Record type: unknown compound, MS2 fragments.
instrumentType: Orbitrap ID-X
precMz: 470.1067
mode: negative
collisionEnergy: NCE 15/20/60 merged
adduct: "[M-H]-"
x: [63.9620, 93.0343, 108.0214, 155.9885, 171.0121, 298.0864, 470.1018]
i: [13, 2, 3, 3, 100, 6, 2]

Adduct [M-H]- -> M = 470.1067 + 1.0073 = 471.1140 Da
Only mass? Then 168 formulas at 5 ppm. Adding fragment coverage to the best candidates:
C27H21NO5S -0.1 ppm, 100%
C19H22F5NO5S +0.2 ppm, 100%
C25H23F2NO2S2 +0.3 ppm, 100%
Rather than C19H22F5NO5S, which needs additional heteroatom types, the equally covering C27H21NO5S is selected (-0.1 ppm, RDBE 18).
Fragment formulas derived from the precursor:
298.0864 C20H12NO2-, loss of C7H8O3S
171.0121 C7H7O3S-, loss of C20H13NO2
155.9885 C6H4O3S-, loss of C21H16NO2
63.9620 O2S-, loss of C27H20NO3
Fragment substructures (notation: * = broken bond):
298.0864 *Nc1cc(-c2c(O)ccc3ccccc23)c(O)c2ccccc12
171.0121 *S(=O)(=O)c1ccc(OC)cc1
155.9885 *Oc1ccc(S(*)(=O)=O)cc1
It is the C27H21NO5S compound drawn as COc1ccc(S(=O)(=O)Nc2cc(-c3c(O)ccc4ccccc34)c(O)c3ccccc23)cc1.
Compound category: Benzenoids > Naphthalenes > Naphthols and derivatives
